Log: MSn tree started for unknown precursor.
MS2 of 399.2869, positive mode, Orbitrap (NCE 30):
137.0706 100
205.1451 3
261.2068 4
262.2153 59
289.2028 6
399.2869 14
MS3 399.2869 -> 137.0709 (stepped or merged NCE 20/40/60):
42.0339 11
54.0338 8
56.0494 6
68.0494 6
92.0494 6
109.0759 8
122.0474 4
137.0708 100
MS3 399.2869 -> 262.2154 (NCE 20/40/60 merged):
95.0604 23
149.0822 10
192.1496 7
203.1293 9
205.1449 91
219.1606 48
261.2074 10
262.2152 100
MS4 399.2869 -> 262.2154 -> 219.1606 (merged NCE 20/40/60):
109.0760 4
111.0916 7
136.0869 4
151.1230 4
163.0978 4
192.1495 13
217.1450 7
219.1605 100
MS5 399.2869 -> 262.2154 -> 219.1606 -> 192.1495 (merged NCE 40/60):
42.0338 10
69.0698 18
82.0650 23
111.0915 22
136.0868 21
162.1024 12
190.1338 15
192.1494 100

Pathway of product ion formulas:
C22H35N6O+ -(C15H26N4)-> C7H9N2O+
Question: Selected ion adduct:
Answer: [M+H]+
Question: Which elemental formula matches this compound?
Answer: C22H34N6O
Question: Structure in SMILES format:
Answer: CCc1nn(C)cc1C(=O)N(Cc1cc(C)nc(N2CCCCC2)n1)CC(C)C
